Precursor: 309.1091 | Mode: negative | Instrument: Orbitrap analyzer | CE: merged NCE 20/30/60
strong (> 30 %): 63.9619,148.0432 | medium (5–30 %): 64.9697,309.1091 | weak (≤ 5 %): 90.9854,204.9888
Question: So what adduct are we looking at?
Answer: [M-H]-
Question: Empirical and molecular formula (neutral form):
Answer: C12H20F2N2O3S
Question: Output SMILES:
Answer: C1CC(F)(F)CCC1NC(=O)N1CCCS(=O)(=O)CC1
